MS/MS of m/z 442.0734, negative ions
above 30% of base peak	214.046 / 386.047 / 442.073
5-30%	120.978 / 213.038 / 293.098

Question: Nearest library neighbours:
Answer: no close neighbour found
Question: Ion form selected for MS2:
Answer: [M-H]-
Question: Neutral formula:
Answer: C16H16F3N7OS2
Question: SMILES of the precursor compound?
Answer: CCC(=O)N(c1nnc(Sc2nn3c(C(F)(F)F)nnc3c(C)c2C)s1)C1CC1
Question: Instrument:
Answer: Orbitrap ID-X
Question: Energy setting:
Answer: 20% (normalized)
